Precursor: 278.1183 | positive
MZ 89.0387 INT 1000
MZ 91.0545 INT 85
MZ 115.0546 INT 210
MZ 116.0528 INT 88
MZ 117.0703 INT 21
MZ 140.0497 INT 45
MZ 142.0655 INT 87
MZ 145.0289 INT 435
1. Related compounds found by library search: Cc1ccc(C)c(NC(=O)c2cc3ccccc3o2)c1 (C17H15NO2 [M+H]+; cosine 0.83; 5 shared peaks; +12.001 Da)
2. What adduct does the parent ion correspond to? [M+H]+
3. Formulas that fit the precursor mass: C18H15NO2 (+2.7 ppm), C15H19NO2S (-9.5 ppm), C11H20FN3S2 (+9.9 ppm); 23 CHNOPSFCl formulas within 10 ppm
4. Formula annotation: C18H15NO2
5. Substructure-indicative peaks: 91.0545 = benzyl/tropylium
6. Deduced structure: O=C(c1cc2ccccc2o1)N1CCc2ccccc2C1
7. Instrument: Bruker timsTOF Pro 2
8. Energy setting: 60 eV
9. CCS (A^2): 164.3
